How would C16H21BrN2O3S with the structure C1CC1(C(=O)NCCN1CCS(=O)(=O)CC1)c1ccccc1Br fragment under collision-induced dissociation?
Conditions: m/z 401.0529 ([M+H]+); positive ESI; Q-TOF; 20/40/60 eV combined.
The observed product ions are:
strong (>30%): 116.063 [C9H8+] 266.018 [C12H13BrNO+] 401.054 [C16H22BrN2O3S+]
medium (5-30%): 115.055 [C9H7+] 194.981 [C9H8Br+]
CCS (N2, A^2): 184.8
